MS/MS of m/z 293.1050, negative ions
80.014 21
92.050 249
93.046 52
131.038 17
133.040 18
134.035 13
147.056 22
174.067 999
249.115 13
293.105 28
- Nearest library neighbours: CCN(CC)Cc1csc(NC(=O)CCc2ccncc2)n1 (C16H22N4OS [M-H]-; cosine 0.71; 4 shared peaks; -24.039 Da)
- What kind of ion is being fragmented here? [M-H]-
- Composition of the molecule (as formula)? C16H14N4O2
- Main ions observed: 174.067 C9H8N3O-; 92.050 C6H6N-
- Annotated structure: Cc1[nH]n(-c2ccccn2)c(=O)c1C(=O)Nc1ccccc1
- Identity: DMT1 blocker 1
- Instrument: Orbitrap ID-X
- CE: NCE 45%
